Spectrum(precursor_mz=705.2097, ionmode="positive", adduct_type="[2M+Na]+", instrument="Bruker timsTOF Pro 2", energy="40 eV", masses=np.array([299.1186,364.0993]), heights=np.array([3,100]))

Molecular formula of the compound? C14H14F3N5O2
Precursor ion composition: C28H28F6N10NaO4+
